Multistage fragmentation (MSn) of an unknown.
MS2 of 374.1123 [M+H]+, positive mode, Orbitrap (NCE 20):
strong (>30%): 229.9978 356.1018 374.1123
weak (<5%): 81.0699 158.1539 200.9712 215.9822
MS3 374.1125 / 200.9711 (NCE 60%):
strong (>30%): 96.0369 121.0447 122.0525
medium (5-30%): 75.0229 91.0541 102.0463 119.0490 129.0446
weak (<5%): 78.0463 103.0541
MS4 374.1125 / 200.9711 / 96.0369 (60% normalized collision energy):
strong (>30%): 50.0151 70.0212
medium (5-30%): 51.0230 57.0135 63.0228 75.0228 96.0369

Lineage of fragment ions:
C17H26BrFNO2+, minus C9H19NO2 gives C8H7BrF+, minus C2H2Br gives C6H5F+
Q: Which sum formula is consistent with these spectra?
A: C17H25BrFNO2
Q: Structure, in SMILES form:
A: OCC(CNCC(O)c1ccc(F)c(Br)c1)CC1CCCC1
